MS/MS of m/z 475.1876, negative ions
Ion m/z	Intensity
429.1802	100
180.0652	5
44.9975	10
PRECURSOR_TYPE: [M+HCOO]-. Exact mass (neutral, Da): 430.1893. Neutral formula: C26H26N2O4. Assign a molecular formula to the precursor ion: C27H27N2O6-. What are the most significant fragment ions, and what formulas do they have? 429.1802 C26H25N2O4-. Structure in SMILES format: COc1ccc(OCC(=O)NCC(c2ccc(OC)cc2)c2c[nH]c3ccccc23)cc1. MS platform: Orbitrap ID-X. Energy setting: 15% (normalized).
